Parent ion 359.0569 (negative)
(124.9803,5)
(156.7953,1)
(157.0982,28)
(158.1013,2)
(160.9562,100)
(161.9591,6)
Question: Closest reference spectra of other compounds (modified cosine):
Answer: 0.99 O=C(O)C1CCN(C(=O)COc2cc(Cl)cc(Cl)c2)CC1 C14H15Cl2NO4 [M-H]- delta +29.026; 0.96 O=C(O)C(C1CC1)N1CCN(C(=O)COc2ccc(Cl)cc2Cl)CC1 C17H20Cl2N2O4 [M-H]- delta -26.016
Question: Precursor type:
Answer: [M-H]-
Question: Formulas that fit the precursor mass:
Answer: C15H18Cl2N2O4 (-0.5 ppm), C16H16Cl2F2N2O (+9.4 ppm), C15H16ClF2N2O2P (+9.9 ppm); 142 CHNOPSFCl formulas within 10 ppm
Question: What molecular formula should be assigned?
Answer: C15H18Cl2N2O4
Question: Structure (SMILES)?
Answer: CC(C(=O)O)N1CCN(C(=O)COc2ccc(Cl)cc2Cl)CC1
Question: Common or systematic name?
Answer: 2-{4-[2-(2,4-dichlorophenoxy)acetyl]piperazin-1-yl}propanoic acid
Question: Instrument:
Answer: Bruker timsTOF Pro 2
Question: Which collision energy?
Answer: 40 eV
Question: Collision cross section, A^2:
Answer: 194.8
